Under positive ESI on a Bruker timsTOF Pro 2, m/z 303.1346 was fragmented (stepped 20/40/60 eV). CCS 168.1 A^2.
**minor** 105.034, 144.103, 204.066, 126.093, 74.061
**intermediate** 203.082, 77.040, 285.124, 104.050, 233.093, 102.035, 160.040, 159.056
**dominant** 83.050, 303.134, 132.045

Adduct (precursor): [M+H]+
Formula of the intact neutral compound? C16H18N2O4
Assigned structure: O=C(Cc1noc2ccccc12)N1CCOC2(CCOC2)C1
